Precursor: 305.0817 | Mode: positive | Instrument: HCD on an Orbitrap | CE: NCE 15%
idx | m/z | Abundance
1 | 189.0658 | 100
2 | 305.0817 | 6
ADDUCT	[M+H]+
CANDIDATE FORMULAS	C12H12N6O2S (+0.6 ppm), C13H14F2O6 (-4.7 ppm), C7H12F4N6OS (+4.9 ppm); 35 CHNOPSFCl formulas within 5 ppm
FORMULA	C12H12N6O2S
GROUPS	thioether; benzene ring; pyrimidine
SMILES	Cn1nnnc1SCCn1c(=O)[nH]c2ccccc2c1=O
